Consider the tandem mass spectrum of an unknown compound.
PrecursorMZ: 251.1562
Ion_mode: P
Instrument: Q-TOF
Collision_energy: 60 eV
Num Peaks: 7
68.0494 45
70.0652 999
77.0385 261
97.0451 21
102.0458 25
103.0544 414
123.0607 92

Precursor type [M+H]+; M(neutral) = 251.1562 - 1.0073 = 250.1489 Da.
Entry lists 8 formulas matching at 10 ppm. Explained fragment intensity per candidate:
C11H20F2N2O2 -1.4 ppm, 56%
C14H19FN2O +3.1 ppm, 100%
C14H22N2S -5.8 ppm, 94%
C17H18N2 +7.7 ppm, 94%
C7H16F2N8 +9.3 ppm, 86%
The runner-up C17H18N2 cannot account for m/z 123.0607, which C14H19FN2O explains as C8H8F+.
Formula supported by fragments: C14H19FN2O, +3.1 ppm, RDBE 6.
Annotated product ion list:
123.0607 C8H8F+, loss of C6H12N2O
103.0544 C8H7+, loss of C6H13FN2O
77.0385 C6H5+, loss of C8H15FN2O; phenyl
70.0652 C4H8N+, loss of C10H12FNO; pyrrolinium (proline/pyrrolidine immonium)
68.0494 C4H6N+, loss of C10H14FNO
Structural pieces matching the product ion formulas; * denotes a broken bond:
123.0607 *CCc1ccccc1F
103.0544 *CCc1ccccc1*
77.0385 *c1ccccc1*
70.0652 *C1CCCN1
Final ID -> CN(CCc1ccccc1F)C(=O)C1CCCN1 | C14H19FN2O
